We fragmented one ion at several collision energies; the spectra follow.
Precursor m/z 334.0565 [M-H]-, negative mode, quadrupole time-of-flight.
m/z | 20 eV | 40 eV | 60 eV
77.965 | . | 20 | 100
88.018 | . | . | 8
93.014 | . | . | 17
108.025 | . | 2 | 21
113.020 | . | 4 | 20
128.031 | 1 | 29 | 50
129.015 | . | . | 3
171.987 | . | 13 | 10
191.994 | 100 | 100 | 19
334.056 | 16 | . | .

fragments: 171.987 C6H3FNO2S-; 113.020 C6H3F2-; 93.014 C6H2F-; 77.965 NO2S-
formula: C13H15F2NO5S
smiles: O=C(O)CC1(NS(=O)(=O)c2cc(F)ccc2F)CCOCC1
